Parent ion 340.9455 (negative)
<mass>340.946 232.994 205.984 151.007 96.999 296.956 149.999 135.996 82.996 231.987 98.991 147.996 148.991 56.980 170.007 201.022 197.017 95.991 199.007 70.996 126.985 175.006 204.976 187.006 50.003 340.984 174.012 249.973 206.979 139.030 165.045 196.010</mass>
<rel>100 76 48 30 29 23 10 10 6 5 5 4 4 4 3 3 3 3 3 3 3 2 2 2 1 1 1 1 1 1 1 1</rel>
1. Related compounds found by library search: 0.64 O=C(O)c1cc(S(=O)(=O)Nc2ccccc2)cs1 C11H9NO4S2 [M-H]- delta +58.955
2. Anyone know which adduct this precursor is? [M-H]-
3. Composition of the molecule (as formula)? C12H7ClN2O4S2
4. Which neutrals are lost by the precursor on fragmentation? CO2 (carbon dioxide) to 296.956
5. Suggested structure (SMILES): N#Cc1cc(NS(=O)(=O)c2ccc(C(=O)O)s2)ccc1Cl
6. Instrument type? Orbitrap ID-X, MSn scans merged into one pseudo-MS2
7. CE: NCE 20/40/45/60 merged
